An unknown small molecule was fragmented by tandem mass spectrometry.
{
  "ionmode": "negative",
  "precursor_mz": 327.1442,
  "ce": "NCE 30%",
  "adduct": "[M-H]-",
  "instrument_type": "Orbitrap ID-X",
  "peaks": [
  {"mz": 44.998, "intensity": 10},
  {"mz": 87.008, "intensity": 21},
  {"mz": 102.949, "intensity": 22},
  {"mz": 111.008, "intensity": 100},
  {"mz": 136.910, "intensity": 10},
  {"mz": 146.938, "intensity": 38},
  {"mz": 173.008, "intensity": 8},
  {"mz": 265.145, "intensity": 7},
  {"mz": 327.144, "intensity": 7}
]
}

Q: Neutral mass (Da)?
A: 328.1522
Q: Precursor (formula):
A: C16H23O7-
Q: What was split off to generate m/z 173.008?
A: C10H18O
Q: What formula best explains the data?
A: C16H24O7
Q: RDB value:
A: 5
Q: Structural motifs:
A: carboxylic acid; ester; alcohol
Q: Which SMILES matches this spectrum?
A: CC1(C)C2CCC1(C)C(OC(=O)CC(O)(CC(=O)O)C(=O)O)C2
